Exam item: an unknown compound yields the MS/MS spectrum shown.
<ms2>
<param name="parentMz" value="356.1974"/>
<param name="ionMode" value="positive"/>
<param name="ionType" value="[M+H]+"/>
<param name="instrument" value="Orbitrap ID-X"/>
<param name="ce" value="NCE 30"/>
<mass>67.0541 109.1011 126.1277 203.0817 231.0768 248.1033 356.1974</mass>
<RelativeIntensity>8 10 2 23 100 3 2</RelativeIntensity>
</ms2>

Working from [M+H]+: M = 356.1974 - 1.0073 = 355.1901 Da.
Even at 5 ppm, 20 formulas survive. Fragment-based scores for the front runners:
C20H25N3O3 +1.5 ppm, 100%
C18H27F2N3S +2.1 ppm, 84%
C10H23F2N9O3 +2.6 ppm, 100%
Tied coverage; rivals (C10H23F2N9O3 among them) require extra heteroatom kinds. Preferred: C20H25N3O3, +1.5 ppm, RDBE 10.
Fragment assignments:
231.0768 C12H11N2O3+, loss of C8H15N
203.0817 C11H11N2O2+, loss of C9H15NO
109.1011 C8H13+, loss of C12H13N3O3
67.0541 C5H7+, loss of C15H19N3O3
Substructures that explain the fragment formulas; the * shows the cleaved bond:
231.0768 *C(=O)CCCn1c(=O)[nH]c2ccccc2c1=O
203.0817 *CCCn1c(=O)[nH]c2ccccc2c1=O
109.1011 *CCC1=CCCCC1
Confirmed: O=C(CCCn1c(=O)[nH]c2ccccc2c1=O)NCCC1=CCCCC1 (C20H25N3O3).
